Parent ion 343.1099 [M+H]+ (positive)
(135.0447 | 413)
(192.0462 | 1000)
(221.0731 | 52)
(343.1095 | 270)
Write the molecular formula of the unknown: C18H15FN2O4. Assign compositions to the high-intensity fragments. 221.0731 C11H10FN2O2+, 192.0462 C10H7FNO2+. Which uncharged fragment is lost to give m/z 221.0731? C7H6O2. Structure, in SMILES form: O=C1CCc2cc(C(=O)NCc3cccc4c3OCO4)c(F)cc2N1. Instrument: Bruker timsTOF Pro 2. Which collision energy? 20 eV. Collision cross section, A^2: 180.4.
